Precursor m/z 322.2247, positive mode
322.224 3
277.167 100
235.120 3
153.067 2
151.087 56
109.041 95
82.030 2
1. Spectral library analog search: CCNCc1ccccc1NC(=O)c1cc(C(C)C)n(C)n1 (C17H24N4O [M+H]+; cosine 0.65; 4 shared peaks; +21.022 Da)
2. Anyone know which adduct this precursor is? [M+H]+
3. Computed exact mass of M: 321.2165
4. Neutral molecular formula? C16H27N5O2
5. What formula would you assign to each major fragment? 277.167 C14H21N4O2+; 151.087 C8H11N2O+; 109.041 C5H5N2O+
6. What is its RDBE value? 6
7. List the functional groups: amide, urea, piperidine, pyrazole
8. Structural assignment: Cc1c(C(=O)N2CCCC(NC(=O)N(C)C)C2)cnn1C(C)C
9. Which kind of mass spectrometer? Bruker timsTOF Pro 2
10. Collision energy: stepped 20/40/60 eV
11. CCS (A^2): 180.0
